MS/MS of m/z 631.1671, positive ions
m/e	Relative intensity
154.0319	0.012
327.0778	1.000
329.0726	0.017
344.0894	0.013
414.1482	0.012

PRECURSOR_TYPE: [2M+Na]+
Best-fit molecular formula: C15H16N2O3S
Structure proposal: COC(=O)c1ccc(NC(=O)CCc2csc(C)n2)cc1
Instrument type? Bruker timsTOF Pro 2
Collision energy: 20/40/60 eV combined
CCS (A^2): 238.6
